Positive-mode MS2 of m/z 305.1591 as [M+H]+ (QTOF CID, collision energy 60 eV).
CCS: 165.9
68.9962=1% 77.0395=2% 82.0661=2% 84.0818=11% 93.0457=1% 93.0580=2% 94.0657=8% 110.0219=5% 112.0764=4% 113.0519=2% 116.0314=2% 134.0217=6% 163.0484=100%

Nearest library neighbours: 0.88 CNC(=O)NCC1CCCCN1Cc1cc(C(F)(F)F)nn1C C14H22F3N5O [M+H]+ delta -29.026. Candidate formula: C13H19F3N4O. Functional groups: amide; secondary amine; piperidine; pyrazole; trifluoromethyl. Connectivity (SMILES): C(c1cn(C)nc1C(F)(F)F)N(C)C(=O)C1CCNCC1.
